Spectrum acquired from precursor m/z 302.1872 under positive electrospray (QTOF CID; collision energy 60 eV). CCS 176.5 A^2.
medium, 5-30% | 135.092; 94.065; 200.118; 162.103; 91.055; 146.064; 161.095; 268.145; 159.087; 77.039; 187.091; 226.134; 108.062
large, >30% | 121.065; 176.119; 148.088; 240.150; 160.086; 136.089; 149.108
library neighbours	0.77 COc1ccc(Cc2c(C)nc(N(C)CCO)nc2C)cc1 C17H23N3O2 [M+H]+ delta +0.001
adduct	[M+H]+
candidate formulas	C10H23N9S (+0.7 ppm), C17H23N3O2 (+3.0 ppm), C16H28ClNO2 (-3.1 ppm), C12H24ClN7 (+5.8 ppm); 16 CHNOPSFCl formulas within 10 ppm
formula	C17H23N3O2
precursor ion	C17H24N3O2+
rdbe	8
smiles	c1(Cc2ccc(OC)cc2)c(C)nc(NCC(C)O)nc1C
